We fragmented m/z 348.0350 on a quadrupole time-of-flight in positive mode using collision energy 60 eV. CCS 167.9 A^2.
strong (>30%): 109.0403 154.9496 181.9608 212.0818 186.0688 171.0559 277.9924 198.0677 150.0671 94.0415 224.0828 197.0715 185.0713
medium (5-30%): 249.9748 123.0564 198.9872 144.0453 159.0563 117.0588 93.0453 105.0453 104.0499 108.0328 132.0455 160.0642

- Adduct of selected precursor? [M+H]+
- Identify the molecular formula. C15H14BrN3O2
- Connectivity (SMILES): Brc1ccccc1Oc1cc(N2C3COCC2C3)ncn1
